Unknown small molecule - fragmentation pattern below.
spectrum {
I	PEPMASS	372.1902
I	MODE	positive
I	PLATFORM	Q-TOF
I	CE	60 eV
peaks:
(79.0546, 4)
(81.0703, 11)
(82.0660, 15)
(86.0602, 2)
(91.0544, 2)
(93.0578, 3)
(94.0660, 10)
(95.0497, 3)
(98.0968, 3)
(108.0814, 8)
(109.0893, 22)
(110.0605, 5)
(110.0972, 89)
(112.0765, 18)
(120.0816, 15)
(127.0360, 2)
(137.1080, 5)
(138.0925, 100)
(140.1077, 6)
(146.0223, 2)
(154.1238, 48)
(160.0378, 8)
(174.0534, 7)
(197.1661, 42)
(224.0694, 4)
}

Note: [M+H]+ assumed; M = 372.1902 - 1.0073 = 371.1829 Da.
formula_candidates=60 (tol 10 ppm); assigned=C18H24F3N3O2; error=+2.3 ppm; rdbe=7
Peak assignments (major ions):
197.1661 C11H21N2O+, loss of C7H4F3NO
154.1238 C9H16NO+, loss of C9H9F3N2O
112.0765 C6H10NO+, loss of C12H15F3N2O
110.0972 C7H12N+, loss of C11H13F3N2O2
109.0893 C7H11N+, loss of C11H14F3N2O2
82.0660 C5H8N+, loss of C13H17F3N2O2
81.0703 C6H9+, loss of C12H16F3N3O2
On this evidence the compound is N-propyl-1-{1-[(2,3,4-trifluorophenyl)carbamoyl]ethyl}piperidine-4-carboxamide (C18H24F3N3O2), SMILES CCCNC(=O)C1CCN(C(C)C(=O)Nc2ccc(F)c(F)c2F)CC1.
